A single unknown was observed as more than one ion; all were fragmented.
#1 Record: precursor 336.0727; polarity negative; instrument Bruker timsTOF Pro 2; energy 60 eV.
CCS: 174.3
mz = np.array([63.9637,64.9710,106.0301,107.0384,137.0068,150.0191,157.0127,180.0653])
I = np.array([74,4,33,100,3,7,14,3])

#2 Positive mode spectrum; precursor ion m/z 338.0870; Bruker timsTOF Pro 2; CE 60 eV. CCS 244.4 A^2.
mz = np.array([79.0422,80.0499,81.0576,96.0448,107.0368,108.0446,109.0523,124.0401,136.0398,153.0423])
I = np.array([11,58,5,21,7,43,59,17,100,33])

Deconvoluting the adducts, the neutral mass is 337.0800 from 336.0727 as [M-H]-, 337.0797 from 338.0870 as [M+H]+.
1. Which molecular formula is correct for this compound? C13H17F2NO5S
2. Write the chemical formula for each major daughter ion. from the [M-H]- precursor, 106.0301 C6H4NO-; 64.9710 HO2S-; 63.9637 O2S-
3. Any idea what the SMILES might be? CCOC(=O)c1ccc(NS(=O)(=O)CCC(C)(F)F)c(O)c1
